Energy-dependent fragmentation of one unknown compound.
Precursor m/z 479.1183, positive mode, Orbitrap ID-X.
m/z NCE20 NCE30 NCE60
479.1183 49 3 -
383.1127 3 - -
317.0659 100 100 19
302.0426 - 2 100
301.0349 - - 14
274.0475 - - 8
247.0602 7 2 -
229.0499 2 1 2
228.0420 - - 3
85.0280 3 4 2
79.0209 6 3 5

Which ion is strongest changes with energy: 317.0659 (C16H13O7+) at the low end, 302.0426 (C15H10O7+) at the high end.
adduct	[M+H]+
fragments	317.0659 C16H13O7+, 302.0426 C15H10O7+, 301.0349 C15H9O7+
formula	C22H22O12
smiles	Oc1cc(O)cc2oc(-c3ccc(O)c(OC4OC(CO)C(O)C(O)C4O)c3)c(OC)c(=O)c12
